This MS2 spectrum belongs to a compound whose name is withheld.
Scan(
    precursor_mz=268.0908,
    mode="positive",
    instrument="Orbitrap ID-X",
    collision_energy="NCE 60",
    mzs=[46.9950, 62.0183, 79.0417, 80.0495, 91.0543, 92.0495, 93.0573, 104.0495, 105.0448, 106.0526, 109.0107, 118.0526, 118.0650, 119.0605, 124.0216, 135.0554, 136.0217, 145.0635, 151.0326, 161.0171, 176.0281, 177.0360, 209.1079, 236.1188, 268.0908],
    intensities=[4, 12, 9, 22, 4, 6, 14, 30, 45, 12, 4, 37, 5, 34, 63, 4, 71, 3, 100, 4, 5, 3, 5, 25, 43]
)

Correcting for [M+H]+, the parent compound comes out at 268.0908 - 1.0073 = 267.0835 Da.
Of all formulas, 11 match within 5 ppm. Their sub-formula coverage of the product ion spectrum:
C11H16ClF2NO2 -0.9 ppm, 29%
C15H13N3S +1.9 ppm, 99%
C12H14FN3OS -2.4 ppm, 94%
C14H15ClFNO +3.4 ppm, 36%
C14H18ClNS -5.0 ppm, 47%
With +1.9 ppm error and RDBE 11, C15H13N3S fits the fragments better than the alternatives.
Reading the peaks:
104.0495 C7H6N+, loss of C8H8N2S
93.0573 C6H7N+, loss of C9H7N2S
92.0495 C6H6N+, loss of C9H8N2S
80.0495 C5H6N+, loss of C10H8N2S
79.0417 C5H5N+, loss of C10H9N2S
Cleavage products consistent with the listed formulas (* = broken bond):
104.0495 *Nc1cccc(C)c1
93.0573 *Nc1cccc(*)c1
92.0495 *Nc1cccc(*)c1
80.0495 *c1ccncc1
It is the C15H13N3S compound drawn as c1(Nc2nc(-c3ccncc3)cs2)cccc(C)c1.
